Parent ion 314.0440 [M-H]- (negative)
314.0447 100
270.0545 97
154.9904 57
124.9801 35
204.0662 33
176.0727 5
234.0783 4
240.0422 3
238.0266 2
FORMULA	C13H14ClNO6
SMILES	COCCC(NC(=O)c1cc(Cl)c2c(c1)OCO2)C(=O)O
INSTRUMENT	Bruker timsTOF Pro 2
COLLISION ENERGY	20 eV
CCS	176.2
